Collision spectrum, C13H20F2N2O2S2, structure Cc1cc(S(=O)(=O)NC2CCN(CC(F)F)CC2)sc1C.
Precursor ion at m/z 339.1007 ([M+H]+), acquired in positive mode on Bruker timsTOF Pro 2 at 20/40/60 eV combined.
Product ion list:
> 30 %:
148.094 [C7H12F2N+]
5–30 %:
120.063 [C5H8F2N+],227.067 [C10H15N2S2+],339.101 [C13H21F2N2O2S2+]
≤ 5 %:
92.032 [C3H4F2N+],94.048 [C3H6F2N+],146.078 [C7H10F2N+]
Ion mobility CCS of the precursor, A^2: 174.2
